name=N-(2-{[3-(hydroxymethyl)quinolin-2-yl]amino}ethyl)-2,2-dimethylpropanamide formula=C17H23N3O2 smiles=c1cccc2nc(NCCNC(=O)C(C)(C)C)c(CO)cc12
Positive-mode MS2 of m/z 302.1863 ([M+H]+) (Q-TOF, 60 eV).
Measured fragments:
big peaks (30-100%)	183.0922 [C12H11N2+]	182.0838 [C12H10N2+]	157.0766 [C10H9N2+]	142.0658 [C10H8N+]	128.1077 [C7H14NO+]	128.0511 [C9H6N+]	115.0550
mid-size peaks (5-30%)	181.0765 [C12H9N2+]	171.0921 [C11H11N2+]	168.0689 [C11H8N2+]	166.0648 [C12H8N+]	156.0817 [C11H10N+]	154.0654 [C11H8N+]	140.0501 [C10H6N+]	130.0658 [C9H8N+]	127.0550 [C10H7+]	113.0839 [C6H11NO+]	98.0604 [C5H8NO+]	72.0449 [C3H6NO+]
CCS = 175.1
